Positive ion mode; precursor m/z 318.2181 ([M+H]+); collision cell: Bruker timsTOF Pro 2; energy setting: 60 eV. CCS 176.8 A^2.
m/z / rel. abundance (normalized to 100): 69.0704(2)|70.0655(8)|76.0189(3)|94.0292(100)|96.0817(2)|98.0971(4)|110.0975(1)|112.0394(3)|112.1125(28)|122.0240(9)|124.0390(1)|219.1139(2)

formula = C18H27N3O2
groups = amide, phenol, tertiary amine, pyridine, piperidine
smiles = CC1CCN(CC2CCCN(C(=O)c3cc(O)ccn3)C2)CC1
